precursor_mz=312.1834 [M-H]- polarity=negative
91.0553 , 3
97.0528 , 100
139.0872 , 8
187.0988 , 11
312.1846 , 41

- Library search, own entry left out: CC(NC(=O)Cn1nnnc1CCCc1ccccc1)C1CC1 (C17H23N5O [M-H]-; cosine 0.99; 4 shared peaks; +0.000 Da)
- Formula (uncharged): C17H23N5O
- Write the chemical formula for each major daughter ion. 187.0988 C10H11N4-, 97.0528 C3H5N4-, 91.0553 C7H7-
- Candidate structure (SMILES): O=C(Cn1nnnc1CCCc1ccccc1)NCC1CCC1
- What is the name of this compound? N-(cyclobutylmethyl)-2-[5-(3-phenylpropyl)-1H-1,2,3,4-tetrazol-1-yl]acetamide
- Instrument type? Bruker timsTOF Pro 2
- CE: 20 eV
- CCS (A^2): 180.6
